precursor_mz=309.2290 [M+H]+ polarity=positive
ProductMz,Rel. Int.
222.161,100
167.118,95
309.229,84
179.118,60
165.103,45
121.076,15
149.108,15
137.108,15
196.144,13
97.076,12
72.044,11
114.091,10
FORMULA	C16H28N4O2
FRAGMENTS	222.161 C12H20N3O+; 196.144 C10H18N3O+; 179.118 C10H15N2O+; 167.118 C9H15N2O+; 165.103 C9H13N2O+; 149.108 C9H13N2+; 137.108 C8H13N2+; 121.076 C7H9N2+
SMILES	CCn1ccnc1C1OCCC1CNC(C)CC(=O)N(C)C
INSTRUMENT	Bruker timsTOF Pro 2
COLLISION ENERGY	20/40/60 eV combined
CCS	176.5
